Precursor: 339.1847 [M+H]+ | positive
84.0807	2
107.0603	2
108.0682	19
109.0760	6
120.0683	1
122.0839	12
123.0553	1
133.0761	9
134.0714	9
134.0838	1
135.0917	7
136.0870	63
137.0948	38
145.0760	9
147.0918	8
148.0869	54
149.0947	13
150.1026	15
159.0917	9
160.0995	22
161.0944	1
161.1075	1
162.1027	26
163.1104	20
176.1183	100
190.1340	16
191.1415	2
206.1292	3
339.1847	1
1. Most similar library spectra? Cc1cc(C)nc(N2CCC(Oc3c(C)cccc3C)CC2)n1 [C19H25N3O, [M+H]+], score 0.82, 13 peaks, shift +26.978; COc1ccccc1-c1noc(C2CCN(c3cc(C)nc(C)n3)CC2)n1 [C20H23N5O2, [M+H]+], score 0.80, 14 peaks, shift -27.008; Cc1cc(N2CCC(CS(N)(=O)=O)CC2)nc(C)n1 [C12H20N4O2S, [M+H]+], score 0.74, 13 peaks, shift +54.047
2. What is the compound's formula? C16H26N4O2S
3. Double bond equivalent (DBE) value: 6
4. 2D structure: Cc1ncnc(N2CCC(S(=O)(=O)N3CCCCC3)CC2)c1C
5. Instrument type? Orbitrap ID-X
6. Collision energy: NCE 60
